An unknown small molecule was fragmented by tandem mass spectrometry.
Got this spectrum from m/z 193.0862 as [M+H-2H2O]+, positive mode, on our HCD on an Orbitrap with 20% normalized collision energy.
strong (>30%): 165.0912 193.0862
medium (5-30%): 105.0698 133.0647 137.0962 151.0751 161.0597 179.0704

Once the [M+H-2H2O]+ adduct is accounted for, M = 193.0862 + 35.0139 = 228.1001 Da.
Considering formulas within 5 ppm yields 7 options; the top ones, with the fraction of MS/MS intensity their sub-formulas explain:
C11H16O5 +1.2 ppm, 100%
C9H18F2O2S +2.2 ppm, 15%
C8H17FO6 -3.8 ppm, 0%
C6H17ClN4O3 +5.0 ppm, 10%
The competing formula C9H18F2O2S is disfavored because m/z 165.0912, explained by C11H16O5 as C10H13O2+, is not a subformula ion of it.
The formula C11H16O5 best accounts for the observed fragments, at +1.2 ppm and RDBE 4.
What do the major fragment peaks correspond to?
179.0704 C10H11O3+, loss of CH2
165.0912 C10H13O2+, loss of carbon monoxide (CO)
161.0597 C10H9O2+, loss of methanol (CH4O)
151.0751 C9H11O2+, loss of C2H2O
137.0962 C9H13O+, loss of C2O2
133.0647 C9H9O+, loss of C2H4O2
Identified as (7S,8R)-(-)-Chlamydospordiol (C11H16O5); SMILES: COc1cc(=O)oc(C(C)C(C)O)c1CO
What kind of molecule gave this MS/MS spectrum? Organoheterocyclic compounds > Pyrans > Pyranones and derivatives
Known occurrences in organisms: Gibberella tricincta
